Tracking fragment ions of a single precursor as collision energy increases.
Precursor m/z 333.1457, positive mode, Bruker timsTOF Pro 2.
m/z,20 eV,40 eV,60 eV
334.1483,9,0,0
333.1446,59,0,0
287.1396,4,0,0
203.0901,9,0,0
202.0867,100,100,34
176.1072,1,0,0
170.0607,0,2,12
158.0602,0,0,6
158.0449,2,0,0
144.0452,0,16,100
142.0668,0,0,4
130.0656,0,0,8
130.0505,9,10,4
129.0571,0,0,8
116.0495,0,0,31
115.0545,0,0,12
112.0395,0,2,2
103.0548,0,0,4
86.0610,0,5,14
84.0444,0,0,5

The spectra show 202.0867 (C12H12NO2+) as the strongest signal at low energy, with 144.0452 (C9H6NO+) taking its place at high energy.
{"adduct": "[M+H]+", "formula": "C17H20N2O5", "smiles": "COCCn1cc(C(=O)N2CCOC(C(=O)O)C2)c2ccccc21"}
